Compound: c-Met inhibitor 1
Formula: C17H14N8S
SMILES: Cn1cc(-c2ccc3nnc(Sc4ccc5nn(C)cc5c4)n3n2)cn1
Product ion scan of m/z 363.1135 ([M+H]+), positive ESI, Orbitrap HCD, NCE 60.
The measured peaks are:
201.066   100
132.068   66 [C8H8N2+]
163.033   65 [C8H7N2S+]
119.061   23 [C7H7N2+]
95.990   23
159.067   18
68.979   13
131.061   11 [C8H7N2+]
